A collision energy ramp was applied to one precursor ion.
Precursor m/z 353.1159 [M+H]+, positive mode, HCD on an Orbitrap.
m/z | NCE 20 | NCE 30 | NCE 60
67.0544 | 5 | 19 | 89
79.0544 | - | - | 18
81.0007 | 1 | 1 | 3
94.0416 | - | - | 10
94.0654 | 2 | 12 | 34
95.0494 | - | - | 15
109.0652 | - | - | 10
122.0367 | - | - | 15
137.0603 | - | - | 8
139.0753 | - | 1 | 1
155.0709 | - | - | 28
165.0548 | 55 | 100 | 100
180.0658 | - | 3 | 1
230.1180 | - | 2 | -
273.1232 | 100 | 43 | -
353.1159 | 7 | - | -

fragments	273.1232 C15H17N2O3+; 122.0367 C7H6O2+; 95.0494 C6H7O+; 94.0416 C6H6O+; 79.0544 C6H7+; 67.0544 C5H7+
formula	C16H20N2O5S
smiles	c1cc(-c2nc(C3(S(C)(=O)=O)CCCC3)no2)cc(OC)c1OC
